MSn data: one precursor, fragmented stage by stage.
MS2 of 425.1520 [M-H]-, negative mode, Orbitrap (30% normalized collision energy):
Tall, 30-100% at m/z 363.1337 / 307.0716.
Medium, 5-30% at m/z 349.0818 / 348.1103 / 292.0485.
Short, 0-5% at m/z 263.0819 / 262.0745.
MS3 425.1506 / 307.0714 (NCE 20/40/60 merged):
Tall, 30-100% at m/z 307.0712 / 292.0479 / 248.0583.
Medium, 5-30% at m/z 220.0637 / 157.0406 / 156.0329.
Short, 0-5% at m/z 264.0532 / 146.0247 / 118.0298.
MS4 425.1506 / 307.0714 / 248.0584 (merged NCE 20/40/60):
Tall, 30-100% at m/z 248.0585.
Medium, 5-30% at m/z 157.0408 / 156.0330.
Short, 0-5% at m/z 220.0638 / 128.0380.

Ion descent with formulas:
C23H22FN2O5-, minus C6H11FO gives C17H11N2O4-
1. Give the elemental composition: C23H23FN2O5
2. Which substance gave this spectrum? CBP/p300-IN-1
3. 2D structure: c1cc(C(=O)OC(C)(C)C)cc(NC(=O)c2cn(C(C)=O)c3ccc(OC)cc23)c1F
